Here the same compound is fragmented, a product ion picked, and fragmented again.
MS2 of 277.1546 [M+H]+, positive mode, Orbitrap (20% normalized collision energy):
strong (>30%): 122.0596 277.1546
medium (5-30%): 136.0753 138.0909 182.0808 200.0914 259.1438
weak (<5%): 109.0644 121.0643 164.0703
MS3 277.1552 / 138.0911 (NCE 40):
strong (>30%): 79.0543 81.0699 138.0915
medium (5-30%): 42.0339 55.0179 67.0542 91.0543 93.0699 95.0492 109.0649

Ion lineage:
C15H21N2O3+, minus C7H9NO2 gives C8H12NO+
- What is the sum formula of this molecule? C15H20N2O3
- 2D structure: Cc1cc(C(=O)N2CCC3(CC2)CC3C(=O)O)c(C)[nH]1
